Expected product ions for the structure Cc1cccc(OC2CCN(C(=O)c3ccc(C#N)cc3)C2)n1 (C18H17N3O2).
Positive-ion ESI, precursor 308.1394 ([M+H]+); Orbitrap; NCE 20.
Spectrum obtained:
110.0595	100	C6H8NO+
130.0282	78	C8H4NO+
162.0908	2	C10H12NO+
199.0860	78	C12H11N2O+
308.1388	62	C18H18N3O2+
